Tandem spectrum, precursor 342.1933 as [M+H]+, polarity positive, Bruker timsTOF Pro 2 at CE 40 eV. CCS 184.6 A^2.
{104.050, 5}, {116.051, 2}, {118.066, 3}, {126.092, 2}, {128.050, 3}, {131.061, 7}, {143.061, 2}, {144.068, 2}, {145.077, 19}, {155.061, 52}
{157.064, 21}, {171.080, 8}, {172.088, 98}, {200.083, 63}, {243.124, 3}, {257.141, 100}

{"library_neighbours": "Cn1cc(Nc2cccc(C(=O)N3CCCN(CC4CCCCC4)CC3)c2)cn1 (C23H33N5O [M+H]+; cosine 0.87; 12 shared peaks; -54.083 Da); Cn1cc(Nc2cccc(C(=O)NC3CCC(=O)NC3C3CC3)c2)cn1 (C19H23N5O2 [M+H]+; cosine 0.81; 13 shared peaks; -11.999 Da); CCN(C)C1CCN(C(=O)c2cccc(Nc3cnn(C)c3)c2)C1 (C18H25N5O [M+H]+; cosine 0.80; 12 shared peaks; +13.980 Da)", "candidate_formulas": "C18H23N5O2 (+2.5 ppm), C15H27ClF3N3 (+4.3 ppm), C10H27N7O4S (+4.4 ppm), C15H33ClNO3P (-7.7 ppm); 32 CHNOPSFCl formulas within 10 ppm", "formula": "C18H23N5O2", "fragments": "257.141 C14H17N4O+; 200.083 C11H10N3O+; 172.088 C10H10N3+", "smiles": "O=C(c1cccc(Nc2cnn(C)c2)c1)N1CCN(C)C(=O)C1(C)C"}
